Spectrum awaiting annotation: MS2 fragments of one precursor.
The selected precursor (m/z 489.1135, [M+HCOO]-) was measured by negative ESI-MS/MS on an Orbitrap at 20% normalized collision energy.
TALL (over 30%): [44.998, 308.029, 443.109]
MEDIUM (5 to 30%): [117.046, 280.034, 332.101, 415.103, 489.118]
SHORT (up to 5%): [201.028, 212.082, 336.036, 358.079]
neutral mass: 444.1158
formula: C20H15F3N6O3
smiles: CN(C(=O)Cn1cnc2c(nnn2-c2ccc(OC(F)(F)F)cc2)c1=O)c1ccccc1
